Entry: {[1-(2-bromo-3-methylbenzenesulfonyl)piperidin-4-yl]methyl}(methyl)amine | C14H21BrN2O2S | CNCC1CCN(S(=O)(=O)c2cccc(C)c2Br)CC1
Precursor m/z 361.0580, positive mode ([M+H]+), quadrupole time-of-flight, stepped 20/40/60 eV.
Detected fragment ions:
abundant [above 30% of base peak] | 330.016	168.965	361.058
less abundant [5-30%] | 232.927	90.047	89.039	96.081
low abundance [below 5%] | 84.081	97.089	196.971
Ion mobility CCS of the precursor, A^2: 167.8
